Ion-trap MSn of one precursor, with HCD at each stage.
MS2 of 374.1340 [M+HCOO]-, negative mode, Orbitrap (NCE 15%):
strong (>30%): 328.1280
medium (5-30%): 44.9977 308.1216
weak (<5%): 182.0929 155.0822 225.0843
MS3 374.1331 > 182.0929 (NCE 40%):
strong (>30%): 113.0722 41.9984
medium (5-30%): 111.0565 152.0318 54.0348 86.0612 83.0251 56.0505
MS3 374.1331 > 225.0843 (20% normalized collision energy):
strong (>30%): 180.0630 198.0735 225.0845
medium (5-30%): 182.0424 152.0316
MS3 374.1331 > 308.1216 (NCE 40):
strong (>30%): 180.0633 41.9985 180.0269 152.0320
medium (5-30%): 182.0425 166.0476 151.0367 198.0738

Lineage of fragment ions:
C16H19F3N3O4- -(C8H7F3O2)-> C8H12N3O2-
C16H19F3N3O4- -(C5H8FNO3)-> C11H11F2N2O-
C16H19F3N3O4- -(CH3FO2)-> C15H16F2N3O2-
What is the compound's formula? C15H18F3N3O2. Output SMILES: NC(CC(=O)NCC(=O)NC1CC1)Cc1cc(F)c(F)cc1F.
